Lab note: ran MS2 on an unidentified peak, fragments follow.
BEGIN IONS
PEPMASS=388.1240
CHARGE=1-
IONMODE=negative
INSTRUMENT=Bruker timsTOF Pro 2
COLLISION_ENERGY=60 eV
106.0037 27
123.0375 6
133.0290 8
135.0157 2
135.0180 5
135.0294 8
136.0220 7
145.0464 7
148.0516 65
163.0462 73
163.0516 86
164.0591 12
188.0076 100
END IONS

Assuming [M+HCOO]-, what neutral mass results? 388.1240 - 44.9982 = 343.1258 Da.
Tolerance 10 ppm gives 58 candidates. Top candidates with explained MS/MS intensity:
C14H16F3N5O2 +0.5 ppm, 100%
C12H21N7OS2 +2.6 ppm, 100%
C17H18FN5S -2.6 ppm, 100%
C10H18N9O3P -3.6 ppm, 100%
C17H15F2N5O +3.9 ppm, 100%
While C14H16F3N5O2 and C12H21N7OS2 explain an equal share of the peaks, the assignment goes to C14H16F3N5O2 (+0.5 ppm, RDBE 8).
Explained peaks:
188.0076 C6HF3N3O-, loss of C9H16N2O3
163.0516 C8H7N2O2-, loss of C7H10F3N3O2
148.0516 C7H6N3O-, loss of C8H11F3N2O3
135.0180 C4H2F3N2-, loss of C11H15N3O4
Substructure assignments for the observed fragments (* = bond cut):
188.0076 *Cn1cc(C(=O)N*)c(C(F)(F)F)n1
135.0180 *c1cn(*)nc1C(F)(F)F
This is 1-ethyl-N-[(1S,2R,3R)-3-hydroxy-2-(1H-pyrazol-1-yl)cyclobutyl]-3-(trifluoromethyl)-1H-pyrazole-4-carboxamide (C14H16F3N5O2): CCn1cc(C(=O)NC2CC(O)C2n2cccn2)c(C(F)(F)F)n1
